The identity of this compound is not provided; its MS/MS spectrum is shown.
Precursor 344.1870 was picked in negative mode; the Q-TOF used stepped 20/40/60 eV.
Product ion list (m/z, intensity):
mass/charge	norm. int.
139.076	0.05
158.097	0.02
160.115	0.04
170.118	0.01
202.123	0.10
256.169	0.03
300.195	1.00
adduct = [M-H]-
precursor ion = C20H26NO4-
fragments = 300.195 C19H26NO2-, 256.169 C17H22NO-, 202.123 C13H16NO-, 160.115 C11H14N-, 139.076 C8H11O2-
neutral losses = CO2 (carbon dioxide) to 300.195
formula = C20H27NO4
smiles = CC1CCC(CCC(=O)N2CCC(C(=O)O)(c3ccccc3)CC2)O1
